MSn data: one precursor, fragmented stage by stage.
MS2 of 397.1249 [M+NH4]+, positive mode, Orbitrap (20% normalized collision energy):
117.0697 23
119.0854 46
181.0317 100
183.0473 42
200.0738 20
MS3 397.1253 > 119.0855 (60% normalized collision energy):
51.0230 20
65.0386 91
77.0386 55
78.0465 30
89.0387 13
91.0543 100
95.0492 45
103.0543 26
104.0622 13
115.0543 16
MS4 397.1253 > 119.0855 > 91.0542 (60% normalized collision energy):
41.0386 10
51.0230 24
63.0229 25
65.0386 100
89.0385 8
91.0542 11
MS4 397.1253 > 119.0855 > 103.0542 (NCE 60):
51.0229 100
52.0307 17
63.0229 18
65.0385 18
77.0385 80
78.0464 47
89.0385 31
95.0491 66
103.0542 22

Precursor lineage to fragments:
C18H25N2O4S2+ -(C9H14N2O4S2)-> C9H11+ -(C2H4)-> C7H7+
C18H25N2O4S2+ -(C9H14N2O4S2)-> C9H11+ -(CH4)-> C8H7+
Top-ranked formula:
C18H21NO4S2
Annotated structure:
Cc1ccc(CCS(=O)(=O)NC2CS(=O)(=O)Cc3ccccc32)cc1
